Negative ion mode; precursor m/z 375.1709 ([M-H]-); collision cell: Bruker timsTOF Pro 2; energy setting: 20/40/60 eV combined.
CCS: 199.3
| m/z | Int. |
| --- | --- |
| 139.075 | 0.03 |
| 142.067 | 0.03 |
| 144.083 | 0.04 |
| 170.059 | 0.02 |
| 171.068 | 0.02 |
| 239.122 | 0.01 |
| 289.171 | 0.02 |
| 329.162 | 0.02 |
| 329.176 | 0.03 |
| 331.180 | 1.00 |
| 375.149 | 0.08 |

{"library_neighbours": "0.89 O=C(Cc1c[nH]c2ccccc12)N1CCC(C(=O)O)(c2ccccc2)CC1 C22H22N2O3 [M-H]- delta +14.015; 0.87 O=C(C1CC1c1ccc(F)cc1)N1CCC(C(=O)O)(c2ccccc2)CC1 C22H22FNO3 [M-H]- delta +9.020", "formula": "C23H24N2O3", "fragments": "331.180 C22H23N2O-, 144.083 C10H10N-, 142.067 C10H8N-", "smiles": "Cc1cccc2c(CC(=O)N3CCC(C(=O)O)(c4ccccc4)CC3)c[nH]c12"}
